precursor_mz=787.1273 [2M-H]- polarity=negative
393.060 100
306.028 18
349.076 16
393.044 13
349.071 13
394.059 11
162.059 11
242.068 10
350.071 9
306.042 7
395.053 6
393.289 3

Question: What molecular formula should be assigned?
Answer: C14H19FN2O6S2
Question: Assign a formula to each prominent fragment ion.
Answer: 162.059 C6H12NO2S-
Question: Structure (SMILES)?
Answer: CN(C)S(=O)(=O)C1CCCN(S(=O)(=O)c2cc(F)cc(C(=O)O)c2)C1
Question: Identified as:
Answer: 3-{[3-(dimethylsulfamoyl)piperidin-1-yl]sulfonyl}-5-fluorobenzoic acid
Question: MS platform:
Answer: Bruker timsTOF Pro 2
Question: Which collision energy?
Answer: 40 eV
Question: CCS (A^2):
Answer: 269.3
